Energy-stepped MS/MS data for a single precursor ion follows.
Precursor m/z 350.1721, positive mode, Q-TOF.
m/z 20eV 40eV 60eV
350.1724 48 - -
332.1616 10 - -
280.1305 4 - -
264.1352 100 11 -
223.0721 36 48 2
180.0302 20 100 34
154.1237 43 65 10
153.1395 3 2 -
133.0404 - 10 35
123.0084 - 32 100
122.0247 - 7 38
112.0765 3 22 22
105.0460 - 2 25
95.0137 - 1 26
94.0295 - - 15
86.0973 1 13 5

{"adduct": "[M+H]+", "fragments": "332.1616 C17H22N3O4+, 264.1352 C13H18N3O3+, 223.0721 C10H11N2O4+, 180.0302 C8H6NO4+, 154.1237 C9H16NO+, 133.0404 C7H5N2O+, 122.0247 C6H4NO2+, 112.0765 C6H10NO+", "formula": "C17H23N3O5", "smiles": "CCCN1CCN(C(=O)c2cccn(CC(=O)O)c2=O)C(C)(C)C1=O"}
